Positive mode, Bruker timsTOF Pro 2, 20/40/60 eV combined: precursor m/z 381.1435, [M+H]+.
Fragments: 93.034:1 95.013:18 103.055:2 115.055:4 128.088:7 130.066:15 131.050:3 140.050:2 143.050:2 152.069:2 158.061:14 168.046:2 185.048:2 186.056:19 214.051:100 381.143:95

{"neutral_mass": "380.1348", "precursor_ion": "C19H20F3N2O3+", "fragments": "214.051 C12H8NO3+; 131.050 C9H7O+; 128.088 C7H11FN+", "formula": "C19H19F3N2O3", "rdbe": "10", "groups": "amide, benzene ring, pyrrolidine, furan, trifluoromethyl", "smiles": "CC1(C)C(C(F)(F)F)CCN1C(=O)c1cccc(NC(=O)c2ccco2)c1", "name": "N-{3-[2,2-dimethyl-3-(trifluoromethyl)pyrrolidine-1-carbonyl]phenyl}furan-2-carboxamide"}
